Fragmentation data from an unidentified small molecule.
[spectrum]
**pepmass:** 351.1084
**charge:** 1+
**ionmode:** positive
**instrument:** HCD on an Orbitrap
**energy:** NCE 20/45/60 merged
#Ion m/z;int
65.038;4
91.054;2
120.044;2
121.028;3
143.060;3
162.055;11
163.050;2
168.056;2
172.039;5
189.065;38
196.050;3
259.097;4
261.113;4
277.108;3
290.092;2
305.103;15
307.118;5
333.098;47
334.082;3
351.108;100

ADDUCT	[M+H]+
FORMULA	C18H14N4O4
SMILES	O=C(O)c1ccc(Nc2nccc(Nc3cccc(C(=O)O)c3)n2)cc1
